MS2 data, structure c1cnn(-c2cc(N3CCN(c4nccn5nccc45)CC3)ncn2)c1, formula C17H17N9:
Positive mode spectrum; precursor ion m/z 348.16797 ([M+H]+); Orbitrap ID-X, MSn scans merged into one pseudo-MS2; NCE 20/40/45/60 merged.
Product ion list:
DOMINANT: [161.08209 187.09780 188.09302 348.16747]
INTERMEDIATE: [44.04947 93.04463 107.06028 118.03987 134.07117 214.10877]
MINOR: [64.01810 67.02898 69.04461 106.03989 121.06335 136.05047]
